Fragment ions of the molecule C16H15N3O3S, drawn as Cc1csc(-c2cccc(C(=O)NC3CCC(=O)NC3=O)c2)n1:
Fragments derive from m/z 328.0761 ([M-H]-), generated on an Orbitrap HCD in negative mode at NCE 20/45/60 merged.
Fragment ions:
41.998, 238 / 58.029, 31 / 82.029, 166 / 110.024, 33 / 128.035, 60 / 174.038, 96 / 217.044, 43 / 257.075, 80 / 285.071, 20 / 328.076, 999
